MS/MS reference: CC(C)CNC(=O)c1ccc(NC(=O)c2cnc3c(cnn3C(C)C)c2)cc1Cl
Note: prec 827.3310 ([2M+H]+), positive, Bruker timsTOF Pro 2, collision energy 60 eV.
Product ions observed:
• 188.0805 → 17 C10H10N3O+
• 299.0358 → 80
• 341.0799 → 100 C17H14ClN4O2+
• 342.0786 → 16
CCS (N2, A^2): 291.4
